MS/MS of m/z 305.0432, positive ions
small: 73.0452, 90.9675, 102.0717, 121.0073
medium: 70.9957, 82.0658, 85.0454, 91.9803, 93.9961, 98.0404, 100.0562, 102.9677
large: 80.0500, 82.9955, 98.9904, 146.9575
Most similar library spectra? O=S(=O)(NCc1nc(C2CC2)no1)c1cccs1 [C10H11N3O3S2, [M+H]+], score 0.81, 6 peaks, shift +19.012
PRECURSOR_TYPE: [M+H]+
What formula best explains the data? C11H13FN2O3S2
functional_groups: amide, sulfonamide, thiophene
Suggested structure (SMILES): c1ccc(S(=O)(=O)NCC(=O)N2CCC=C(F)C2)s1
Assigned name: N-[2-(5-fluoro-1,2,3,6-tetrahydropyridin-1-yl)-2-oxoethyl]thiophene-2-sulfonamide
MS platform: Bruker timsTOF Pro 2
Collision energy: 60 eV
CCS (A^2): 163.9
